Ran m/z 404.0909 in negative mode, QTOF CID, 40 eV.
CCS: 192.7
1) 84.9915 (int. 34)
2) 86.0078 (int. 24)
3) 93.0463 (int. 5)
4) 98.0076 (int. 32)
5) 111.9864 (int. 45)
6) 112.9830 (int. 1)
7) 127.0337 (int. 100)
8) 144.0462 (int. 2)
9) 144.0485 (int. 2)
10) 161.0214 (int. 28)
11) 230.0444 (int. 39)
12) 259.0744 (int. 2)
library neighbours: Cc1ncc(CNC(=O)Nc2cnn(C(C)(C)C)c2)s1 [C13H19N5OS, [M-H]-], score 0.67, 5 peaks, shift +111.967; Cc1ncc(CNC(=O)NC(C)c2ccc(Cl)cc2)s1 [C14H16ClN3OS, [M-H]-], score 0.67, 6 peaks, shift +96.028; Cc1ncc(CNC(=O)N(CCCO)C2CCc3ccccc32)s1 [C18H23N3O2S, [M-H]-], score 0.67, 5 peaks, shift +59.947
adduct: [M+HCOO]-
neutral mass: 359.0915
candidate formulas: C15H16F3N3O2S (+3.2 ppm), C17H15ClFN5O (-6.2 ppm), C10H19F2N5O3S2 (+8.2 ppm), C16H22ClNO4S (-8.7 ppm); 106 CHNOPSFCl formulas within 10 ppm
formula: C15H16F3N3O2S
fragments: 127.0337 C5H7N2S-, 98.0076 C4H4NS-, 84.9915 CF3O-
smiles: Cc1ncc(CNC(=O)NC(C)c2ccc(OC(F)(F)F)cc2)s1
